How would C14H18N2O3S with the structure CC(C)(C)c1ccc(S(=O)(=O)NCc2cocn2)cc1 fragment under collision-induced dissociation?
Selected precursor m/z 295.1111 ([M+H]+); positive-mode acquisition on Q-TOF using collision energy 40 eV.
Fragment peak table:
82.029 12 C4H4NO+
91.055 37
105.071 56
118.078 9 C9H10+
131.086 12 C10H11+
133.102 100 C10H13+
161.108 34
197.064 21 C10H13O2S+
